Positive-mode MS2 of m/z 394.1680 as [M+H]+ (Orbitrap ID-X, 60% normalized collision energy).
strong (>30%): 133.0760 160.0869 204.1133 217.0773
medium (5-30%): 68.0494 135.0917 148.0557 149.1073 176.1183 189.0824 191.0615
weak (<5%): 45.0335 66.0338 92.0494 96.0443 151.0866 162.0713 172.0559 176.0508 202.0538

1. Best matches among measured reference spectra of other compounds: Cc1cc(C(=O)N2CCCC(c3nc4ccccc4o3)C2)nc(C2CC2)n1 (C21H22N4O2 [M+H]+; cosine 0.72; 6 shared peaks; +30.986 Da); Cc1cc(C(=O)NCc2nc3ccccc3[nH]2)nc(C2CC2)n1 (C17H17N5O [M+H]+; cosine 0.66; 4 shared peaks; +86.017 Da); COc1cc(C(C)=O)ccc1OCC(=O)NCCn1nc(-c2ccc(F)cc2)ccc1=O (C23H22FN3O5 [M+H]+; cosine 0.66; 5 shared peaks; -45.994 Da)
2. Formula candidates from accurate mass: C21H20FN5O2 (+1.6 ppm), C10H23ClF3N9O2 (-2.1 ppm), C20H25ClFN3O2 (-3.1 ppm), C24H19N5O (+4.5 ppm); 53 CHNOPSFCl formulas within 5 ppm
3. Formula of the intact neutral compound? C21H20FN5O2
4. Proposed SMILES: Cc1cc(C(=O)NCCn2nc(-c3ccc(F)cc3)ccc2=O)nc(C2CC2)n1
